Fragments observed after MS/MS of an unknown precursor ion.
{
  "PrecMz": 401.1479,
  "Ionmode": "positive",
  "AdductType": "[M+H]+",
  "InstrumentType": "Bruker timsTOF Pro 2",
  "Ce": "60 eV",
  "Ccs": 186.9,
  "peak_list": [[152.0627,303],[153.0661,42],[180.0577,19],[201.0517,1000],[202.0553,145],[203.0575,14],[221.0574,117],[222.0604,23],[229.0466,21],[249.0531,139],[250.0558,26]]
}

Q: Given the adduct [M+H]+, what is the neutral mass? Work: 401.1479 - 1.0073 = 400.1406 Da.
Mass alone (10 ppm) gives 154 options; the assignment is C22H19F3N2O2, error +1.9 ppm, RDBE 13.
Explained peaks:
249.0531 C14H8F3O+, loss of C8H12N2O
221.0574 C13H8F3+, loss of C9H12N2O2
We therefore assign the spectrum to O=C(NCc1noc2c1CCCC2)c1ccccc1-c1ccc(C(F)(F)F)cc1, a compound of formula C22H19F3N2O2.
